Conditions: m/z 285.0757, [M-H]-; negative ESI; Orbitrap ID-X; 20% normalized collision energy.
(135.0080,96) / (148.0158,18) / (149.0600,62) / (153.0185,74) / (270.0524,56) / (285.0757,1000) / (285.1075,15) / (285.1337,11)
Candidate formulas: C11H14F4O4 (+0.5 ppm), C11H23ClO2S2 (+0.6 ppm), C8H18N2O7S (-1.7 ppm), C16H14O5 (-4.0 ppm), C9H19O8P (+4.3 ppm); 21 CHNOPSFCl formulas within 5 ppm. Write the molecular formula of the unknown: C16H14O5. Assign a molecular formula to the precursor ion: C16H13O5-. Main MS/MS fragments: 270.0524 C15H10O5-, 149.0600 C9H9O2-, 135.0080 C7H3O3-. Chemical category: Phenylpropanoids and polyketides / Linear 1,3-diarylpropanoids. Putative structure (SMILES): COc1cc(C=CC(=O)c2ccc(O)cc2O)ccc1O. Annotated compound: Homobutein. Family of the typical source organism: Fabaceae.
